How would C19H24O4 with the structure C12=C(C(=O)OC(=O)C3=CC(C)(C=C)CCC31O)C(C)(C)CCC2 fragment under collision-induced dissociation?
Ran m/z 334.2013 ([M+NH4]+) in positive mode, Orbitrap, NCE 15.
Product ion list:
high (> 30 %): 317.175 [C19H25O4+]
mid (5–30 %): 46.065	299.165 [C19H23O3+]
low (≤ 5 %): 253.159 [C18H21O+]
